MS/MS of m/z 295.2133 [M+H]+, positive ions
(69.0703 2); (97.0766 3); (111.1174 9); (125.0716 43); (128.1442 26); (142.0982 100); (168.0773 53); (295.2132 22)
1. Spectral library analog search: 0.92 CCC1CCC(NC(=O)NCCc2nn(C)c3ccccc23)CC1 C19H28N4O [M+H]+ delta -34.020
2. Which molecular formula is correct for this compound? C15H26N4O2
3. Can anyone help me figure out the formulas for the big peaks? 168.0773 C7H10N3O2+, 142.0982 C6H12N3O+, 128.1442 C8H18N+, 125.0716 C6H9N2O+, 111.1174 C8H15+
4. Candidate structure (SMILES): CCC1(CNC(=O)NCCCc2nc(C)no2)CCCC1
5. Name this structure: 3-[(1-ethylcyclopentyl)methyl]-1-[3-(3-methyl-1,2,4-oxadiazol-5-yl)propyl]urea
6. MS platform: Bruker timsTOF Pro 2
7. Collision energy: 20 eV
8. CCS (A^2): 176.4
